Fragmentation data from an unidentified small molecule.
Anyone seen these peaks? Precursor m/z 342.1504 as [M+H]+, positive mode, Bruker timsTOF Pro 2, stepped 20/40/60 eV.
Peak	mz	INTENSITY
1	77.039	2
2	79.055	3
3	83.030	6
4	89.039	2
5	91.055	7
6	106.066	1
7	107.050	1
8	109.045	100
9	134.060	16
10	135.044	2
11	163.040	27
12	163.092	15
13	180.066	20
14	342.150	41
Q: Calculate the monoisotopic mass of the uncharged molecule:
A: 341.1427
Q: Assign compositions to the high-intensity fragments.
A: 180.066 C9H10NO3+, 163.092 C11H12F+, 163.040 C9H7O3+, 134.060 C8H8NO+, 109.045 C7H6F+, 91.055 C7H7+
Q: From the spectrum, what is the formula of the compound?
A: C20H20FNO3
Q: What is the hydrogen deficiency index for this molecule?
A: 11
Q: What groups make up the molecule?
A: carboxylic acid; amide; benzene ring; aryl fluoride
Q: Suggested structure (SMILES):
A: O=C(O)Cc1cccc(C(=O)NCC2(c3ccc(F)cc3)CCC2)c1
Q: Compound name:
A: 2-[3-({[1-(4-fluorophenyl)cyclobutyl]methyl}carbamoyl)phenyl]acetic acid
